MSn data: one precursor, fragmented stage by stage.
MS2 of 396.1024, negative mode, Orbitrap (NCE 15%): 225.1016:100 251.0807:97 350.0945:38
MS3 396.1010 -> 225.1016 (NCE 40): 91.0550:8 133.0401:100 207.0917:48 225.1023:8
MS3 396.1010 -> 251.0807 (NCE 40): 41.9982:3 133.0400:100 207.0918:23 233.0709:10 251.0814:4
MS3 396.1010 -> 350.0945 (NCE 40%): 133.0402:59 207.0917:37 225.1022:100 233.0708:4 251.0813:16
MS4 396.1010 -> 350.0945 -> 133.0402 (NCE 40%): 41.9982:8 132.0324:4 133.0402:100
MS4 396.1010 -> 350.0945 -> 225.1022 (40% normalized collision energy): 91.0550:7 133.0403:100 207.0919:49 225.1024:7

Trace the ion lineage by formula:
C20H18N3O4S- -(C6H5NO3S)-> C14H13N2O-
C20H18N3O4S- -(C5H7NO2S)-> C15H11N2O2-
C20H18N3O4S- -(CH2O2)-> C19H16N3O2S- -(C12H11NOS)-> C7H5N2O-
C20H18N3O4S- -(CH2O2)-> C19H16N3O2S- -(C5H3NOS)-> C14H13N2O-
Adduct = [M+HCOO]-
Formula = C19H17N3O2S
Smiles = c1cccc(C(=O)Nc2ccccc2NC(=O)Nc2cccs2)c1C
